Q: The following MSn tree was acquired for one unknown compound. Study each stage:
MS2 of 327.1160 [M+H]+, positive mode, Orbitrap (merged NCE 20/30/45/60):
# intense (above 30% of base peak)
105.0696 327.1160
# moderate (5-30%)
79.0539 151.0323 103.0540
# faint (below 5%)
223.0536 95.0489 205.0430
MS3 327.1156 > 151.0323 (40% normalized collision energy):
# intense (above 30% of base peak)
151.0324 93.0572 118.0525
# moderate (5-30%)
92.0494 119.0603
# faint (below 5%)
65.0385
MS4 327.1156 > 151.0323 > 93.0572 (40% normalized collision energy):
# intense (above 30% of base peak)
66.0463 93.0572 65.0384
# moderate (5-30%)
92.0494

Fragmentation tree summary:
C18H19N2O2S+ -(C11H12O2)-> C7H7N2S+
{"formula": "C18H18N2O2S", "smiles": "O=C(O)CCn1c(SCCc2ccccc2)nc2ccccc21", "name": "3-(2-[(2-Phenylethyl)thio]-1H-benzimidazol-1-yl)propanoic acid"}
